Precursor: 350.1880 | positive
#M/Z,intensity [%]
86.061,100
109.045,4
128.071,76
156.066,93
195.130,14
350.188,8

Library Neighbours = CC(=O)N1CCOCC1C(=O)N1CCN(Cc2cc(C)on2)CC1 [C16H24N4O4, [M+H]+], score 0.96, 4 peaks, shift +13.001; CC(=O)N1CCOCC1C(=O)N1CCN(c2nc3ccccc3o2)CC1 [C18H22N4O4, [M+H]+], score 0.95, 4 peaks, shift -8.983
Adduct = [M+H]+
Candidate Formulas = C18H24FN3O3 (+1.6 ppm), C15H25F2N3O4 (-1.7 ppm), C15H29Cl2N5 (+2.1 ppm); 39 CHNOPSFCl formulas within 10 ppm
Formula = C18H24FN3O3
Fragments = 156.066 C7H10NO3+; 128.071 C6H10NO2+; 86.061 C4H8NO+
Smiles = CC(=O)N1CCOCC1C(=O)N1CCN(Cc2cccc(F)c2)CC1
Instrument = Bruker timsTOF Pro 2
Collision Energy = stepped 20/40/60 eV
Ccs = 176.8
